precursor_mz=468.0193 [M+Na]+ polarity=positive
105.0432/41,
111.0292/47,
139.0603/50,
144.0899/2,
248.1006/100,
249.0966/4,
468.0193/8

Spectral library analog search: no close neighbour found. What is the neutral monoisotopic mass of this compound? 445.0307. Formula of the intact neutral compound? C16H20BrN3O5S. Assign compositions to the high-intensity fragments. 248.1006 C10H15N3NaO3+, 105.0432 C4H6N2Na+. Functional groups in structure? sulfone, methoxy, carbamate, benzene ring, aryl bromide. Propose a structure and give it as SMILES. COC(=O)NCCCc1nc(C(C)(C)S(=O)(=O)c2ccc(Br)cc2)no1. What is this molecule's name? methyl N-(3-{3-[2-(4-bromobenzenesulfonyl)propan-2-yl]-1,2,4-oxadiazol-5-yl}propyl)carbamate. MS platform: Bruker timsTOF Pro 2. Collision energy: 40 eV. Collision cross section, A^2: 196.9.
